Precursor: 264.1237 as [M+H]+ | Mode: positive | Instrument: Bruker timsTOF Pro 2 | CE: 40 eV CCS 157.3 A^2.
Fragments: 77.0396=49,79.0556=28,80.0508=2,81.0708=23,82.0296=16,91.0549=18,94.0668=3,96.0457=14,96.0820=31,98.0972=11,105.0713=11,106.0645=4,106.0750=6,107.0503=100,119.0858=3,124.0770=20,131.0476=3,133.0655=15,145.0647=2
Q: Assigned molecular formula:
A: C14H17NO4
Q: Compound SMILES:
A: C(=O)(C(=O)O)N1CCCC(COc2ccccc2)C1
